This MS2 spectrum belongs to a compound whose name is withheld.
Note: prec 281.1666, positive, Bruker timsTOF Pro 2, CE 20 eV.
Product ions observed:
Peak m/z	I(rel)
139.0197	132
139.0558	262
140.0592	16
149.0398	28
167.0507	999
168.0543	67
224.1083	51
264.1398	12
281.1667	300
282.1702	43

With [M+H]+ as the ion type, we get M = 281.1666 - 1.0073 = 280.1593.
Accurate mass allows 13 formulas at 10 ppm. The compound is C15H21FN2O2 (+2.2 ppm, 6 rings plus double bonds).
How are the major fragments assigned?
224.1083 C12H15FNO2+, loss of C3H7N
167.0507 C9H8FO2+, loss of C6H14N2
139.0558 C8H8FO+, loss of C7H14N2O
139.0197 C7H4FO2+, loss of C8H18N2
This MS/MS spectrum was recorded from CCOc1c(F)cccc1C(=O)N1CC(C)NC(C)C1, which has the formula C15H21FN2O2.
